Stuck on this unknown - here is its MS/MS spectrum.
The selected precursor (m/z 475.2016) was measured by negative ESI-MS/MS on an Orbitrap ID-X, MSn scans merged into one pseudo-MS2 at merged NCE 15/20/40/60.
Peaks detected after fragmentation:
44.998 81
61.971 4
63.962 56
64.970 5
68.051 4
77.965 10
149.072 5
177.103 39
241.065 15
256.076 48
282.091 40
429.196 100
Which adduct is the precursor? [M+HCOO]-. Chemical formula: C22H30N4O3S. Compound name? N-(1-BENZYLPIPERIDIN-4-YL)-2-ETHYL-1-OXO-1H,2H,3H,4H,5H-PYRROLO[1,2-A][1,4]DIAZEPINE-8-SULFONAMIDE. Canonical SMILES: CCN1CCCn2cc(S(=O)(=O)NC3CCN(Cc4ccccc4)CC3)cc2C1=O.
